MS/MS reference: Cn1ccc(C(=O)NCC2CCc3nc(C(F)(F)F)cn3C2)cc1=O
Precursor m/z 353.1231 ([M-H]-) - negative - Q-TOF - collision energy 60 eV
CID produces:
strong (>30%): 80.052 148.026 [C5H3F3N2-]
medium (5-30%): 88.000 108.046 129.028 187.050 [C8H6F3N2-] 189.064 [C8H8F3N2-]
